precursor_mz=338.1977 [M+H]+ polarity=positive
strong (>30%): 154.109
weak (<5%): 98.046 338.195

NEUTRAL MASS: 337.1903
CANDIDATE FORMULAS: C11H25ClFN9 (-0.4 ppm), C19H23N5O (+0.5 ppm), C15H28FNO6 (+1.1 ppm); 12 CHNOPSFCl formulas within 5 ppm
FORMULA: C19H23N5O
FRAGMENTS: 154.109 C6H12N5+
NAME: N-[4-(benzyloxy)benzyl]-2-butyl-2H-tetrazol-5-amine
SMILES: CCCCn1nnc(NCc2ccc(OCc3ccccc3)cc2)n1
INSTRUMENT: Orbitrap ID-X
COLLISION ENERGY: 15% (normalized)
